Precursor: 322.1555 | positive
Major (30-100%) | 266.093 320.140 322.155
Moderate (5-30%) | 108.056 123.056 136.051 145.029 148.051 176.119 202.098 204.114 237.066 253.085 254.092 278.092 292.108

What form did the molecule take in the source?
[M+H]+
Candidate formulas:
C12H19N9S (-0.6 ppm), C19H19N3O2 (+1.5 ppm), C11H20F5N3O2 (+2.0 ppm), C16H23N3O2S (-9.0 ppm); 34 CHNOPSFCl formulas within 10 ppm
Deduce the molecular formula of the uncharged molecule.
C19H19N3O2
Give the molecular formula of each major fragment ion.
292.108 C17H14N3O2+; 266.093 C15H12N3O2+; 254.092 C14H12N3O2+; 204.114 C11H14N3O+; 145.029 C9H5O2+
SMILES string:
O=C(Nc1ccc(N2CCCCC2)nc1)c1cc2ccccc2o1
Instrument:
Bruker timsTOF Pro 2
Which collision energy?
40 eV
CCS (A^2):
184.8
